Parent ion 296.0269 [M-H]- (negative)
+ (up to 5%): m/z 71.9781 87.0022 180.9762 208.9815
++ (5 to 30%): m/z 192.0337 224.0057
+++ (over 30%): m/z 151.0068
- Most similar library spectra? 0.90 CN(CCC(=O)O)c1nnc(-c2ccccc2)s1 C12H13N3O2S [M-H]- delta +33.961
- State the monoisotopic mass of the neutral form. 297.0339
- Chemical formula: C12H12ClN3O2S
- SMILES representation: N(C)(CCC(=O)O)c1nnc(-c2ccccc2Cl)s1
- Which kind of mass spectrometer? Bruker timsTOF Pro 2
- Collision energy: 40 eV
- Collision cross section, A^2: 239.7
